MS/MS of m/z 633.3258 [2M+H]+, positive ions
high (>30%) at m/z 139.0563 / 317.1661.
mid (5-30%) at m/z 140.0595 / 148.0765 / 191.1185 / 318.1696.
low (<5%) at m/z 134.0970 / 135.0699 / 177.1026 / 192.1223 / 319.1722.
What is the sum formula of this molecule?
C18H21FN2O2
Write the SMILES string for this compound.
COc1ccc(CN(C)C(=O)c2cccc(N(C)C)c2)cc1F
Instrument:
Bruker timsTOF Pro 2
CE:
20/40/60 eV combined
Collision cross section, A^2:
247.6
